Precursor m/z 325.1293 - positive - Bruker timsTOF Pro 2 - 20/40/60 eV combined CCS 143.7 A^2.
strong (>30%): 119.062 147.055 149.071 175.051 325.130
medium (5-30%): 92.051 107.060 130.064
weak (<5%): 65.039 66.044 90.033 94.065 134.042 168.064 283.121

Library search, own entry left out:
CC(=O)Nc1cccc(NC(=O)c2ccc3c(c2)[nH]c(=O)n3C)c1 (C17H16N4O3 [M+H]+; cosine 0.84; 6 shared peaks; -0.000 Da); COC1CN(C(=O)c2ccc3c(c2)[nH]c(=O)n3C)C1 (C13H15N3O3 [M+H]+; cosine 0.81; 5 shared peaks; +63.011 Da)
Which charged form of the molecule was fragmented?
[M+H]+
Which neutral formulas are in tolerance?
C17H16N4O3 (-0.7 ppm), C16H24Cl2F2 (-0.9 ppm), C10H21N4O6P (+6.6 ppm); 50 CHNOPSFCl formulas within 10 ppm
Top-ranked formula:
C17H16N4O3
Top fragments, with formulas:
283.121 C15H15N4O2+; 175.051 C9H7N2O2+; 149.071 C8H9N2O+; 147.055 C8H7N2O+; 119.062 C7H7N2+; 107.060 C6H7N2+; 92.051 C6H6N+
Give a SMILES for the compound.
CC(=O)Nc1ccc(NC(=O)c2ccc3c(c2)[nH]c(=O)n3C)cc1
Compound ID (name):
N-(4-acetamidophenyl)-1-methyl-2-oxo-2,3-dihydro-1H-1,3-benzodiazole-5-carboxamide
